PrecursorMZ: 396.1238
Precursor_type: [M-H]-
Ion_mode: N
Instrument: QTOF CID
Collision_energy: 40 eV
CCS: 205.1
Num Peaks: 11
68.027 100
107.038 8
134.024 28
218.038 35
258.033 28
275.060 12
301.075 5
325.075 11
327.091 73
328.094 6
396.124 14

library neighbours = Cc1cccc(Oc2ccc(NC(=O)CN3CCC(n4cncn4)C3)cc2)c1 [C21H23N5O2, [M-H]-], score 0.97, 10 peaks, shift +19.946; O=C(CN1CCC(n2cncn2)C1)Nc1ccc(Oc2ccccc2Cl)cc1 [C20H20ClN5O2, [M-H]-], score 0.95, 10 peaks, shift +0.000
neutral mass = 397.1306
formula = C20H20ClN5O2
precursor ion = C20H19ClN5O2-
fragments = 327.091 C18H16ClN2O2-, 275.060 C14H12ClN2O2-, 258.033 C14H9ClNO2-, 218.038 C12H9ClNO-, 68.027 C2H2N3-
smiles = O=C(CN1CCC(n2cncn2)C1)Nc1ccc(Oc2cccc(Cl)c2)cc1
